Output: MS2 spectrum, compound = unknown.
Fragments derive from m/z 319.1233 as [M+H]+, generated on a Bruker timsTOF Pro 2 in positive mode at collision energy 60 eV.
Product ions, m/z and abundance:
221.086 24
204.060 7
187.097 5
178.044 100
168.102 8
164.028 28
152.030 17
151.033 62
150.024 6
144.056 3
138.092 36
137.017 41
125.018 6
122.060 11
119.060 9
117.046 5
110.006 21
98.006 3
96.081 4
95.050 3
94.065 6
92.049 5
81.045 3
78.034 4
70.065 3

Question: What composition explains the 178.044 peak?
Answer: C8H8N3S+
Question: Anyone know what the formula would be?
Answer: C15H18N4O2S
Question: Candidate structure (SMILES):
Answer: O=C(C1CCOC1)N1CCN(c2nc3cccnc3s2)CC1
